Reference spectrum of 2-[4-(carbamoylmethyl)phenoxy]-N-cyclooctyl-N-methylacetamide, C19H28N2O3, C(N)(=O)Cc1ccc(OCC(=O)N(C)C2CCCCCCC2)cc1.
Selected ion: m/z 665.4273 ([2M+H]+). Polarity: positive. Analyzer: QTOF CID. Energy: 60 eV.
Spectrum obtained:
S (30-100%): 178.086 [C10H12NO2+] / 206.082 [C11H12NO3+] | M (5-30%): 69.070 [C5H9+] / 182.154 [C11H20NO+] / 223.108 [C11H15N2O3+] / 288.198 [C18H26NO2+] / 316.190 [C19H26NO3+] / 333.219 [C19H29N2O3+]
CCS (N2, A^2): 266.1
